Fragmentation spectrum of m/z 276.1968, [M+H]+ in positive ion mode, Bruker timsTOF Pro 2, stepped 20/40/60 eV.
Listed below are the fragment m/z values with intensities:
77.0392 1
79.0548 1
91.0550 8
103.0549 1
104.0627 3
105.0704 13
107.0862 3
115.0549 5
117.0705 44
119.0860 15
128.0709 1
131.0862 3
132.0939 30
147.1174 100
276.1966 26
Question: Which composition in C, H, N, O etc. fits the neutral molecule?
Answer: C17H25NO2
Question: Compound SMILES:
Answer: CC(C)(C)c1ccc(CN2CCCC(C(=O)O)C2)cc1
Question: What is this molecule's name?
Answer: 1-[(4-tert-butylphenyl)methyl]piperidine-3-carboxylic acid
